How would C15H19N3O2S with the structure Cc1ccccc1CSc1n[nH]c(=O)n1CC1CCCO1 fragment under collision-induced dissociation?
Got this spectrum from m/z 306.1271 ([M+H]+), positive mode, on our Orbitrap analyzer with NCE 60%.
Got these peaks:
Intense: 105.0702 [C8H9+] | Moderate: 79.0544 [C6H7+]; 95.0494; 103.0545 [C8H7+]
